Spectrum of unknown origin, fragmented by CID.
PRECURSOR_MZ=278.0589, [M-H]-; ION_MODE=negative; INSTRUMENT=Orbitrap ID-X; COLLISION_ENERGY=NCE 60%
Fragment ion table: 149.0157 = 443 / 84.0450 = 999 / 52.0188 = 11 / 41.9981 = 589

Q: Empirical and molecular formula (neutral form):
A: C14H14ClNO3
Q: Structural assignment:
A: O=C(O)C1CC1C(=O)NC1CCc2c(Cl)cccc21
